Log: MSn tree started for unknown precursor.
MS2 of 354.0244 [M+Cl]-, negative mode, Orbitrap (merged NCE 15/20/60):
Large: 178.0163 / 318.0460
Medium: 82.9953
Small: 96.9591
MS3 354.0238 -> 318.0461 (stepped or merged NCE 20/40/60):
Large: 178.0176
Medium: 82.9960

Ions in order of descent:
C15H14Cl2N3OS- -(ClH)-> C15H13ClN3OS-
What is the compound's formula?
C15H14ClN3OS
Structure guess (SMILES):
OC(CCNc1ncnc2ccc(Cl)cc12)c1ccsc1
